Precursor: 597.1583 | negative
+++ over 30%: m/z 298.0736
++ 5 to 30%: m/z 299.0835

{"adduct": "[2M-H]-", "neutral_mass": "299.0827", "formula": "C13H17NO5S", "instrument": "Bruker timsTOF Pro 2", "collision_energy": "20 eV", "ccs": "227.1"}
